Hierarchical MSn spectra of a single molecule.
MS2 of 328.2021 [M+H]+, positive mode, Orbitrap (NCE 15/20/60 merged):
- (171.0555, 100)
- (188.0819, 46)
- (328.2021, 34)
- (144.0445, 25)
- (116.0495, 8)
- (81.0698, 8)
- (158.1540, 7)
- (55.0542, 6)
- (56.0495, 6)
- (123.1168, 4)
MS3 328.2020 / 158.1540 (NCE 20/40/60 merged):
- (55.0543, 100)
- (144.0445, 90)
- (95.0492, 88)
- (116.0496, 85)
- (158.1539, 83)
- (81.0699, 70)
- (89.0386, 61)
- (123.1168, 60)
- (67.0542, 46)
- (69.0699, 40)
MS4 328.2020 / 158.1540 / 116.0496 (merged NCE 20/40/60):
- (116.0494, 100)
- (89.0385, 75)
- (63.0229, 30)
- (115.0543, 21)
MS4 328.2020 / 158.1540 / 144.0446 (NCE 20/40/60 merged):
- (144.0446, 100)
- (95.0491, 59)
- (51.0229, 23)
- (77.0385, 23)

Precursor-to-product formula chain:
C19H26N3O2+, minus C10H6N2O gives C9H20NO+, minus CH14O gives C8H6N+
Q: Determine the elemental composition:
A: C19H25N3O2
Q: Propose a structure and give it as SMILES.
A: c1cccc(-c2[nH]ncc2C(=O)NC2CCOC(CC(C)C)C2)c1
